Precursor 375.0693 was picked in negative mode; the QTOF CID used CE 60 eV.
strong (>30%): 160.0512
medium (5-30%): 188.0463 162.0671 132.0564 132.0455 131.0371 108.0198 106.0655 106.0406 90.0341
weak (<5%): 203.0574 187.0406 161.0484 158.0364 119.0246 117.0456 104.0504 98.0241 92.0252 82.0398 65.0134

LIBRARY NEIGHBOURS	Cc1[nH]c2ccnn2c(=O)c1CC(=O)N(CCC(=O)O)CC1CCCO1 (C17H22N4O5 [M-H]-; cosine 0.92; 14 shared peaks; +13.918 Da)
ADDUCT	[M-H]-
CANDIDATE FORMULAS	C17H17ClN4O2S (+1.3 ppm), C23H12N4S (-4.5 ppm), C11H19Cl2F5N2O2 (+5.9 ppm), C20H19ClFO2P (-7.8 ppm); 169 CHNOPSFCl formulas within 10 ppm
FORMULA	C17H17ClN4O2S
PRECURSOR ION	C17H16ClN4O2S-
FRAGMENTS	188.0463 C9H6N3O2-, 162.0671 C8H8N3O-, 160.0512 C8H6N3O-, 132.0564 C7H6N3-, 106.0406 C5H4N3-
SMILES	Cc1[nH]c2ccnn2c(=O)c1CC(=O)NC1CCCc2sc(Cl)cc21
